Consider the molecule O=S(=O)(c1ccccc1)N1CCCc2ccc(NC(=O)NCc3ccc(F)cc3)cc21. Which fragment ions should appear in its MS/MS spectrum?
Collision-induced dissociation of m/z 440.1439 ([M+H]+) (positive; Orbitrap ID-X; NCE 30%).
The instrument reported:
109.0444	100	C7H6F+
126.0709	5	C7H9FN+
147.0913	3	C9H11N2+
148.0992	4	C9H12N2+
173.0707	2	C10H9N2O+
174.0785	3	C10H10N2O+
255.0927	9	C15H12FN2O+
256.1369	3
281.1085	2	C17H14FN2O+
282.1164	49
298.1353	4	C17H17FN3O+
299.1430	43
327.0798	9	C17H15N2O3S+
